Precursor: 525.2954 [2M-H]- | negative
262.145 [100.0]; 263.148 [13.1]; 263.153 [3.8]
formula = C15H21NO3
fragments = 262.145 C15H20NO3-
rdbe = 6
instrument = Bruker timsTOF Pro 2
collision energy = 20 eV
ccs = 230.6
